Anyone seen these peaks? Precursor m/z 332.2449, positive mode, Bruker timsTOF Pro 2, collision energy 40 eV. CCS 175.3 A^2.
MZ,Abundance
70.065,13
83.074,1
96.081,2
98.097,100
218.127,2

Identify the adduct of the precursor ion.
[M+H]+
From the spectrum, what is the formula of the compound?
C18H29N5O
Name:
2,4-dimethyl-6-[3-methyl-4-(1-methylpiperidin-4-yl)piperazine-1-carbonyl]pyrimidine
2D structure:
Cc1cc(C(=O)N2CCN(C3CCN(C)CC3)C(C)C2)nc(C)n1
